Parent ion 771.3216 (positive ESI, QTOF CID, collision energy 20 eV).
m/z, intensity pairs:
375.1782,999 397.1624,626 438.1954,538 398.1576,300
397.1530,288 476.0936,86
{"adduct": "[2M+Na]+", "neutral_mass": "374.1664", "formula": "C20H26N2O3S"}
